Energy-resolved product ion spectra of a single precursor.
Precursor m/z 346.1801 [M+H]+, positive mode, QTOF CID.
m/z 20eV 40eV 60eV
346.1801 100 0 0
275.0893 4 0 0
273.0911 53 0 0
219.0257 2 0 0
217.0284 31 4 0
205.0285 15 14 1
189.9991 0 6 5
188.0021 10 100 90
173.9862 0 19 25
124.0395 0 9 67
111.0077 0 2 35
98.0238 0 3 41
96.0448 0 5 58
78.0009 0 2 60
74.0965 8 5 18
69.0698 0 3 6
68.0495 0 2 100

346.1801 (C15H28N3O4S+) rules the low-energy spectrum, and 68.0495 (C4H6N+) rules the high-energy one.
Q: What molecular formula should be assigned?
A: C15H27N3O4S
Q: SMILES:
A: CCN(CC)C(CNC(=O)c1ccc(S(=O)(=O)NC)o1)C(C)C
